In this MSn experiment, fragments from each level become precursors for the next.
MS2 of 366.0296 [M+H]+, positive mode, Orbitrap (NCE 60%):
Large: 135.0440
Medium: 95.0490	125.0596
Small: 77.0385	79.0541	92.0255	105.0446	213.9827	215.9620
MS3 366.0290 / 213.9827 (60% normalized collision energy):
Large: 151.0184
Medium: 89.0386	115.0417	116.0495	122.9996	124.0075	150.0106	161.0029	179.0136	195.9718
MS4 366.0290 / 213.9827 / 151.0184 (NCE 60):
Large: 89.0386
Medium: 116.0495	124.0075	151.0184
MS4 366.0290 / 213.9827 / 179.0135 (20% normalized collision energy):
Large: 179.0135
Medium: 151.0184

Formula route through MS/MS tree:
C17H14Cl2NO4+, minus C8H8O3 gives C9H6Cl2NO+, minus CClO gives C8H6ClN+
C17H14Cl2NO4+, minus C8H8O3 gives C9H6Cl2NO+, minus Cl gives C9H6ClNO+
Formula: C17H13Cl2NO4
Class: Organic oxygen compounds > Organooxygen compounds > Carbonyl compounds
Smiles: COc1ccc(C(=O)CC2(O)C(=O)Nc3c(Cl)ccc(Cl)c32)cc1
Name: YK-4-279
